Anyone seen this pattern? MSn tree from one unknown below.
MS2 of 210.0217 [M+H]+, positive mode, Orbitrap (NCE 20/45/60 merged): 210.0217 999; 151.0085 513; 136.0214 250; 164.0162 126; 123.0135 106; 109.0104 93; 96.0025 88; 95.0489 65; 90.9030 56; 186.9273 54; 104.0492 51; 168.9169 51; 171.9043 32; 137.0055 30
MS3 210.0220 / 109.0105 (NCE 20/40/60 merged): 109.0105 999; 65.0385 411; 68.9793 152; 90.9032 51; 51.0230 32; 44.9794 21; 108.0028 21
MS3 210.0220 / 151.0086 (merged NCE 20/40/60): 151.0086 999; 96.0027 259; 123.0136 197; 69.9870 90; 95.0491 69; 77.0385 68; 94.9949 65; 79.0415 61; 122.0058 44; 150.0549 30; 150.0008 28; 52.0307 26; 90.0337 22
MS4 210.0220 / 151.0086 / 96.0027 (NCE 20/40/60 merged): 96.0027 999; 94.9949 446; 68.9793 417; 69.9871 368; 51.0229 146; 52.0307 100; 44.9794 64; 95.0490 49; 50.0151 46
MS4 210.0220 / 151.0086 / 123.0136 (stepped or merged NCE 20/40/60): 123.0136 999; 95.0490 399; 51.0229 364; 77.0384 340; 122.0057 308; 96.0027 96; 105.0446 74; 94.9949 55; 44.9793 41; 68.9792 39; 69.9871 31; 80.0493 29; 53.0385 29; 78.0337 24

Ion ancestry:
C9H8NO3S+, minus C2H3O2 gives C7H5NOS+, minus C2HNO gives C5H4S+
C9H8NO3S+, minus C2H3O2 gives C7H5NOS+, minus CO gives C6H5NS+
1. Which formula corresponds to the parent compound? C9H7NO3S
2. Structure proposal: O=C(O)Cn1sc(=O)c2ccccc21
